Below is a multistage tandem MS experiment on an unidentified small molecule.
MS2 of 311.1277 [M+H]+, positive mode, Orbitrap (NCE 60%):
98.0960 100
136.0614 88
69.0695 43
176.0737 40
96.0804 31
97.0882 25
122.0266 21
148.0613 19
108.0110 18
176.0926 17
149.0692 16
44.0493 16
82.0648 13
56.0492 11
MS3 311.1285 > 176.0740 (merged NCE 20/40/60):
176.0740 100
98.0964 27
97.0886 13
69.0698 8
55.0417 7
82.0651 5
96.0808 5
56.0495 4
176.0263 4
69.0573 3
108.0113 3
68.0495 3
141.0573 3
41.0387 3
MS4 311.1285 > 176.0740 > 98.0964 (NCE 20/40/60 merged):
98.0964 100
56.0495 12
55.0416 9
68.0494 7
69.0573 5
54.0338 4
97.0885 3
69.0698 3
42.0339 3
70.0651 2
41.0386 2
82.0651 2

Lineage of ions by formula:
C12H19N6O2S+ -(C5H5N5)-> C7H14NO2S+ -(CH2O2S)-> C6H12N+
- Identify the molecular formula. C12H18N6O2S
- Please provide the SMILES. CS(=O)(=O)N1CCC(CNc2ncnc3[nH]ncc23)CC1
